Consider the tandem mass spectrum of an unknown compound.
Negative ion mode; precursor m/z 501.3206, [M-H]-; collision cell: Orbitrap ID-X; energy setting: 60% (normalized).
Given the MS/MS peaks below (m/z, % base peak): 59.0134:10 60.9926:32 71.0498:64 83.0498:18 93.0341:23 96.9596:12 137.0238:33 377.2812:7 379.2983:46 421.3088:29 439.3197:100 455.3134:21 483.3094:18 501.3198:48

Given [M-H]-, one obtains M = 501.3206 + 1.0073 = 502.3279 Da.
5 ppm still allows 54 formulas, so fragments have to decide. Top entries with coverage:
C23H43FN6O5 0.0 ppm, 97%
C24H47N4O5P -1.1 ppm, 97%
C30H46O6 -3.1 ppm, 96%
Tied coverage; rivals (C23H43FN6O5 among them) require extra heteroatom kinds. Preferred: C30H46O6, -3.1 ppm, RDBE 8.
Assign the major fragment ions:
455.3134 C29H43O4-, loss of formic acid (or H2O + CO) (CH2O2)
439.3197 C29H43O3-, loss of CH2O3
421.3088 C29H41O2-, loss of CH4O4
379.2983 C27H39O-, loss of C3H6O5
93.0341 C6H5O-, loss of C24H40O5
83.0498 C5H7O-, loss of C25H38O5
71.0498 C4H7O-, loss of C26H38O5
Product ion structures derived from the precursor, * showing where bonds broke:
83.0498 *CC(C)C(*)(C)O
71.0498 *C(C)C(*)(C)O
Which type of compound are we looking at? Triterpenoids
Spectrum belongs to Ilexgenin A (C30H46O6); structure given as CC1CCC2(C(=O)O)CCC3(C)C(=CCC4C5(C)CCC(O)C(C)(C(=O)O)C5CCC43C)C2C1(C)O.
